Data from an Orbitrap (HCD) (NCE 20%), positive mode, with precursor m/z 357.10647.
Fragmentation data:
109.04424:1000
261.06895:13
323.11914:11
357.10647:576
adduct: [M+H]+
formula: C19H17FN2O2S
fragments: 109.04424 C7H6F+
groups: thioether; benzene ring; aryl fluoride
smiles: CCOc1ccc(-n2ccnc(SCc3ccccc3F)c2=O)cc1
